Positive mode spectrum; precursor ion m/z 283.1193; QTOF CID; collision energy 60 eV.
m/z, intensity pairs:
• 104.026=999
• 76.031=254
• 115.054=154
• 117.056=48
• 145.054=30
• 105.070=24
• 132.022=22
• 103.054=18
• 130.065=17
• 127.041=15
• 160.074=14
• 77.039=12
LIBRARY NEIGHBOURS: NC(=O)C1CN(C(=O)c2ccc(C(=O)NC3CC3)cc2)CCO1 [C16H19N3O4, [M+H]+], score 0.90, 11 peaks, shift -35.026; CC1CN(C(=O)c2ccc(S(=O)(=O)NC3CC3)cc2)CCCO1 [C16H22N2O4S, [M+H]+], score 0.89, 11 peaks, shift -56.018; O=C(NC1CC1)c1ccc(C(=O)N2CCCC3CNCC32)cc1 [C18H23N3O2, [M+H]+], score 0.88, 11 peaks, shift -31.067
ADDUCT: [M+H]+
FORMULA: C15H14N4O2
SMILES: O=C(Nc1cnccn1)c1ccc(C(=O)NC2CC2)cc1
